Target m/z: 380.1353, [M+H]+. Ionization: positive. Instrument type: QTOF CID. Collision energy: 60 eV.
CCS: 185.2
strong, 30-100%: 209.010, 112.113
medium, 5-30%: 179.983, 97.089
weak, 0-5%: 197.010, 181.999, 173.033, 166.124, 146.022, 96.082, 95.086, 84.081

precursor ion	C16H22ClF3N3O2+
fragments	209.010 C7H5ClF3N2+; 179.983 C6H2ClF3N+; 112.113 C7H14N+
formula	C16H21ClF3N3O2
rdbe	6
groups	amide, alcohol, pyridine, pyrrolidine, trifluoromethyl, aryl chloride
smiles	CC(C)(O)C1CCCN1C(=O)CCNc1ncc(C(F)(F)F)cc1Cl
name	3-{[3-chloro-5-(trifluoromethyl)pyridin-2-yl]amino}-1-[2-(2-hydroxypropan-2-yl)pyrrolidin-1-yl]propan-1-one
